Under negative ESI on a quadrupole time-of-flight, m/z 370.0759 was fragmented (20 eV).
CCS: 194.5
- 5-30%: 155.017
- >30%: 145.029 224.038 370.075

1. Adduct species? [M-H]-
2. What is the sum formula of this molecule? C19H17NO5S
3. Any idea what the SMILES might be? CC(NC(=O)c1cc(=O)c2ccccc2o1)c1ccc(S(C)(=O)=O)cc1
